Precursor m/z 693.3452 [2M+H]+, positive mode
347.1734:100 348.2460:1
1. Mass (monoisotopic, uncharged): 346.1675
2. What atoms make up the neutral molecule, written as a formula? C14H26N4O4S
3. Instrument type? Bruker timsTOF Pro 2
4. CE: 20 eV
5. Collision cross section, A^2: 256.2
